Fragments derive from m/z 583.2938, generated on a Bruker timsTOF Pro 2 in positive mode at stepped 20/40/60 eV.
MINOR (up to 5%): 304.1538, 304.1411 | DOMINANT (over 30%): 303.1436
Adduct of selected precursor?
[2M+Na]+
Give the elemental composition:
C13H20N4O3
Write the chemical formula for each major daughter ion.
303.1436 C13H20N4NaO3+
